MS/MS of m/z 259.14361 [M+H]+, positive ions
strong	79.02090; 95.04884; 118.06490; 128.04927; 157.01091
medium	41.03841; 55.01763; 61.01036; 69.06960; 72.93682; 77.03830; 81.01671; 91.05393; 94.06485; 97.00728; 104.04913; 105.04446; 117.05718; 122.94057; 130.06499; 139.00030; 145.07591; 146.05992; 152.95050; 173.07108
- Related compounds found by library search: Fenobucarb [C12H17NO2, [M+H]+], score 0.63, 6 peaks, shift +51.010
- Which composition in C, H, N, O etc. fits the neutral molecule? C15H18N2O2
- Groups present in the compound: amide; benzene ring
- Suggested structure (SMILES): C=C(C)CCNC(=O)C1CC(c2ccccc2)=NO1
- Instrument: Orbitrap ID-X
- CE: NCE 60
